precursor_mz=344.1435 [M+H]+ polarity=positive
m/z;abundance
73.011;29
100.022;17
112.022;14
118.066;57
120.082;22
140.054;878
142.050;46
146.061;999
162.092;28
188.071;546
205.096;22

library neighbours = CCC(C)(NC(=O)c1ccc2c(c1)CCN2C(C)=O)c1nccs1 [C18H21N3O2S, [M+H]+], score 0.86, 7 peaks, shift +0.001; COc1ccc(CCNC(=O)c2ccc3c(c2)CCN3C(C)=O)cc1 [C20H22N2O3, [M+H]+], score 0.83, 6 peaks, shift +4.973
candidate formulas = C18H21N3O2S (+2.3 ppm), C10H17F4N7O2 (-5.1 ppm), C10H20ClF2N7O2 (+7.9 ppm), C15H17N7O3 (-8.9 ppm); 60 CHNOPSFCl formulas within 10 ppm
formula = C18H21N3O2S
smiles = CC(=O)N1CCc2cc(C(=O)NC(C)(C)c3nc(C)cs3)ccc21
instrument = Bruker timsTOF Pro 2
collision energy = 40 eV
ccs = 188.2
